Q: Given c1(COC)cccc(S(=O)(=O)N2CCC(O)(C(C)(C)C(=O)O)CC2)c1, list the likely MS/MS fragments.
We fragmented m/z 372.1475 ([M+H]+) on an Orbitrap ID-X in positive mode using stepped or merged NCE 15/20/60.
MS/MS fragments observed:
80.0490 (154, C5H6N+), 89.0381 (328, C7H5+), 91.0538 (202, C7H7+), 107.0487 (251, C7H7O+), 121.0643 (118, C8H9O+), 122.0959 (135, C8H12N+), 308.1312 (999, C16H22NO3S+), 354.1362 (114, C17H24NO5S+)
